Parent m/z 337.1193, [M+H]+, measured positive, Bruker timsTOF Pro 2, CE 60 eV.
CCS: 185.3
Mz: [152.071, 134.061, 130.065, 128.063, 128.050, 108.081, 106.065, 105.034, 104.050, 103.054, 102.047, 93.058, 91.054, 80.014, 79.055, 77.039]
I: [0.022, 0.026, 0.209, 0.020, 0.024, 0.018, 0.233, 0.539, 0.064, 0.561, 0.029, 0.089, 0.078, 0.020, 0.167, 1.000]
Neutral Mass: 336.1110
Candidate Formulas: C10H18FN6O4P (+2.7 ppm), C19H16N2O4 (+3.0 ppm), C9H14F2N8O4 (+4.2 ppm), C20H17FN2S (+7.1 ppm), C9H18Cl2N10 (+8.1 ppm); 80 CHNOPSFCl formulas within 10 ppm
Formula: C19H16N2O4
Diagnostic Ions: 105.034 = benzoyl, 77.039 = phenyl
Smiles: Cc1c(NC(=O)Cc2cc(-c3ccccc3)on2)cccc1C(=O)O
